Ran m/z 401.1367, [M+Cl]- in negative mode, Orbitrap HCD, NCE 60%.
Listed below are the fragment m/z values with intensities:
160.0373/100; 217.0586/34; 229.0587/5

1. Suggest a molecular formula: C18H21F3N4O
2. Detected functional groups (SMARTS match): amide; tertiary amine; benzene ring; piperidine; pyrazole; trifluoromethyl
3. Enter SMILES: C1CC(c2ccnn2C)CN(CC(=O)Nc2cccc(C(F)(F)F)c2)C1
